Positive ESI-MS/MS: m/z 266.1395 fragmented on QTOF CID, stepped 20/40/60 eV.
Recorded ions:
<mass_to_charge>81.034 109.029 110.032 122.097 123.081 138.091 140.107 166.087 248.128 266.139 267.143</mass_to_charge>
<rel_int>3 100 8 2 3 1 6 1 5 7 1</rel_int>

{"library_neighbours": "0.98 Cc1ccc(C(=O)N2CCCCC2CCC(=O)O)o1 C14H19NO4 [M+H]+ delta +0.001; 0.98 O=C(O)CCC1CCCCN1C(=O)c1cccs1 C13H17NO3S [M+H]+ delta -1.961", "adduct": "[M+H]+", "formula": "C14H19NO4", "smiles": "Cc1ccoc1C(=O)N1CCCCC1CCC(=O)O"}
